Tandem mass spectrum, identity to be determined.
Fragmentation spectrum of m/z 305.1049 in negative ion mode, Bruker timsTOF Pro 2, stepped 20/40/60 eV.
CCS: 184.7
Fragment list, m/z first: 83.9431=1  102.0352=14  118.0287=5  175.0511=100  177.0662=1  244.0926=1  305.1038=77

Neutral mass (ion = [M-H]-): 305.1049 + 1.0073 = 306.1122 Da.
Taking C17H14N4O2 from the 45 candidates at 10 ppm (+1.6 ppm error, RDBE 13).
Going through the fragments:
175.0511 C9H7N2O2-, loss of C8H6N2
118.0287 C7H4NO-, loss of C10H9N3O
102.0352 C7H4N-, loss of C10H9N3O2
Fragment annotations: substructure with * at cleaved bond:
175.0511 *C(=O)Nc1cccc(C(=O)NC)c1
Note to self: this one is CNC(=O)c1cccc(NC(=O)c2cnc3ccccc3n2)c1, C17H14N4O2.
